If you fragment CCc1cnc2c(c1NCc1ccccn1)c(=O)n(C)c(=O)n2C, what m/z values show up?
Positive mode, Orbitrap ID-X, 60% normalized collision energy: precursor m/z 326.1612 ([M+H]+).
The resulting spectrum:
65.0385 25
80.0494 14
92.0493 28
107.0603 19
110.0599 100
163.0865 26
190.0974 16
219.0877 11
220.1081 29
233.1034 21
241.1448 17
247.1189 17
